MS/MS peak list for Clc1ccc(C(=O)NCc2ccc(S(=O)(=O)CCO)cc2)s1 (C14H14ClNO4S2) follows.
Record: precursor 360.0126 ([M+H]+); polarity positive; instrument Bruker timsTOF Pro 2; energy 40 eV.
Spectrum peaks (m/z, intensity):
strong (>30%): 107.049 144.951 [C5H2ClOS+]
medium (5-30%): 91.054 [C7H7+]
weak (<5%): 77.039 [C6H5+] 132.044 [C8H6NO+] 250.009 [C12H9ClNOS+]
Collision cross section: 187.2
